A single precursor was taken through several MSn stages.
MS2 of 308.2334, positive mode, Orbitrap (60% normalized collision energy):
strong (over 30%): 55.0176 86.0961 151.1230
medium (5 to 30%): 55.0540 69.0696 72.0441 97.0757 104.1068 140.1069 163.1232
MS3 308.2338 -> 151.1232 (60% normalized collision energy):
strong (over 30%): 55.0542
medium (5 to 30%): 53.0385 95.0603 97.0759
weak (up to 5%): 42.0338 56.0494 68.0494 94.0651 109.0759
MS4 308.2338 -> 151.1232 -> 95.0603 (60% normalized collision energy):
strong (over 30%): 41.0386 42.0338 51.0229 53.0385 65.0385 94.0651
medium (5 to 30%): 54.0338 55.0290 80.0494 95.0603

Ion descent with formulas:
C17H30N3O2+ -(C8H15NO2)-> C9H15N2+ -(C4H8)-> C5H7N2+
Question: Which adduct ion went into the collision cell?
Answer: [M+H]+
Question: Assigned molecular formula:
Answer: C17H29N3O2
Question: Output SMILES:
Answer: C=C(C)Cc1c(C)nn(CCC(=O)NC(CO)C(C)C)c1C
